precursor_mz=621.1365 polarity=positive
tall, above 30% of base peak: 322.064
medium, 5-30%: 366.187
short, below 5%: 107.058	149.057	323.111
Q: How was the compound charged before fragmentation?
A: [2M+Na]+
Q: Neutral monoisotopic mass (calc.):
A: 299.0740
Q: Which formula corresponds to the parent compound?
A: C12H14FN3O3S
Q: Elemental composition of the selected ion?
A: C24H28F2N6NaO6S2+
Q: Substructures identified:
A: sulfonamide, benzene ring, aryl fluoride
Q: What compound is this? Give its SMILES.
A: Cc1cccc(F)c1S(=O)(=O)Nc1nnc(C(C)C)o1
Q: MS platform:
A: Bruker timsTOF Pro 2
Q: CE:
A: 40 eV
Q: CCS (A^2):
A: 240.8
